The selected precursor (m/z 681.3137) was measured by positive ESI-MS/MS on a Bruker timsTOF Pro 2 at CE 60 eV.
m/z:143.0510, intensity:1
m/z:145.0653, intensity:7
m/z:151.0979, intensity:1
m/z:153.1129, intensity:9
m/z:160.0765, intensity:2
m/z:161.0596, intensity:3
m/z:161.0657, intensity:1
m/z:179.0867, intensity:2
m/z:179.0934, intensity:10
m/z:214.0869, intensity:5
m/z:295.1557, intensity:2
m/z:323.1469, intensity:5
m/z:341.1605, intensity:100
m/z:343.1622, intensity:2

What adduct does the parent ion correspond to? [2M+H]+
Assigned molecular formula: C18H20N4O3
What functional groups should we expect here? lactone, amide, benzene ring
Structure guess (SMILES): CCc1nnc2n1CCN(C(=O)C1(C)Cc3ccccc3C(=O)O1)C2
